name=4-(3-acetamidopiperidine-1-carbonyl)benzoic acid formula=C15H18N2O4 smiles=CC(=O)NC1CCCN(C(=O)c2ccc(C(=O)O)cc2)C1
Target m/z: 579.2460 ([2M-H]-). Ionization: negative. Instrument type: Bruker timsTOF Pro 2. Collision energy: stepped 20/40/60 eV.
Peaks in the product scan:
mz[186.093]=21
mz[203.119]=52
mz[245.129]=106
mz[289.119]=1000
Ion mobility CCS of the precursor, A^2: 234.4
